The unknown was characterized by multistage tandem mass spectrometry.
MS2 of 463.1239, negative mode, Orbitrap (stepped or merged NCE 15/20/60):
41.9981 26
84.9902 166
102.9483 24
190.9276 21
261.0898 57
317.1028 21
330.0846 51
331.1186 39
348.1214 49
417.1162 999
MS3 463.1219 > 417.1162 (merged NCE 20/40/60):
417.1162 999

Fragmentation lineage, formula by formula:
C21H18F3N4O5- -(CH2O2)-> C20H16F3N4O3-
1. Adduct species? [M+HCOO]-
2. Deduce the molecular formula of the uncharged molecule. C20H17F3N4O3
3. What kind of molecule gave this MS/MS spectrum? Pyrimidines and pyrimidine derivatives
4. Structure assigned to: GNF-5
5. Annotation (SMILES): O=C(NCCO)c1cccc(-c2cc(Nc3ccc(OC(F)(F)F)cc3)ncn2)c1
